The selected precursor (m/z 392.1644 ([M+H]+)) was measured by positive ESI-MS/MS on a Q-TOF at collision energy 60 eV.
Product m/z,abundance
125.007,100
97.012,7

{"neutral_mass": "391.1566", "candidate_formulas": "C19H25N3O4S (+1.4 ppm), C22H22ClN5 (+1.9 ppm), C21H26ClNO4 (+5.3 ppm), C18H28Cl2FN3O (-5.7 ppm); 106 CHNOPSFCl formulas within 10 ppm", "formula": "C19H25N3O4S", "fragments": "125.007 C6H5OS+, 97.012 C5H5S+", "rdbe": "9", "smiles": "CCC(=O)N1CC2OC(=O)N(C3CCN(C(=O)c4ccc(C)s4)CC3)C2C1"}
